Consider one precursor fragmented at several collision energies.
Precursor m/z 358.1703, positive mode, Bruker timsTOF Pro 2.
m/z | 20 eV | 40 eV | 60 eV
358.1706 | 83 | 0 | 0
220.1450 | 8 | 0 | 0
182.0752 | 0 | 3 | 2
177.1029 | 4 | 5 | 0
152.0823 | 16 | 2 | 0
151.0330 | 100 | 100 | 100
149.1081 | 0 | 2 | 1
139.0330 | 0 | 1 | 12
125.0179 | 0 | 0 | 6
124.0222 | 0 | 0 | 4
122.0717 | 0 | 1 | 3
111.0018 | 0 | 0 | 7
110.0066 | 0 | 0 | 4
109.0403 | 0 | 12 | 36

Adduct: [M+H]+
Formula: C18H23N5OS
Smiles: Cc1nc2sccn2c1CN(C)C(=O)c1cc(C)n(C(C)C2CC2)n1
